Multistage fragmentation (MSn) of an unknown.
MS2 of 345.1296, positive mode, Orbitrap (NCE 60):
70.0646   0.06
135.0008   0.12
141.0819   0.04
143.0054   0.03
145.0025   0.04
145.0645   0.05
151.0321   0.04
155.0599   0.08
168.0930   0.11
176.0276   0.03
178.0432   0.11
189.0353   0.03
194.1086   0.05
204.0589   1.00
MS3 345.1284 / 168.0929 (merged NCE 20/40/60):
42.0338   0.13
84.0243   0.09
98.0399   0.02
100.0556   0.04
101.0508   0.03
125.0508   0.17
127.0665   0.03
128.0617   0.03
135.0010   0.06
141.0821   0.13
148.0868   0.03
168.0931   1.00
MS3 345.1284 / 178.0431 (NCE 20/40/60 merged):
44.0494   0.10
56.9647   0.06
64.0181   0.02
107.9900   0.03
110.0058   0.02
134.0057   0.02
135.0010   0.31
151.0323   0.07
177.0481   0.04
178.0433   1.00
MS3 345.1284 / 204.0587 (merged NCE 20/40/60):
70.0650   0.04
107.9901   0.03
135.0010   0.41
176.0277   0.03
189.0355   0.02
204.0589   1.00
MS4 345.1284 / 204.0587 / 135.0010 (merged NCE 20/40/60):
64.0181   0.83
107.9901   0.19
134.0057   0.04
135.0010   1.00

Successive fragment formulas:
C16H18FN6S+, minus C8H7N3S gives C8H11FN3+
C16H18FN6S+, minus C8H10FN3 gives C8H8N3S+
C16H18FN6S+, minus C6H8FN3 gives C10H10N3S+, minus C4H7N gives C6H3N2S+
1. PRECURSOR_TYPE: [M+H]+
2. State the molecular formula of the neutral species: C16H17FN6S
3. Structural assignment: Cc1nc(C)c(F)c(N2CCN(c3ncnc4sccc34)CC2)n1
